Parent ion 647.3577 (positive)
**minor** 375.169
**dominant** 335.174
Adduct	[2M+Na]+
Neutral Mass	312.1838
Formula	C19H24N2O2
Instrument	Bruker timsTOF Pro 2
Collision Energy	40 eV
Ccs	268.6
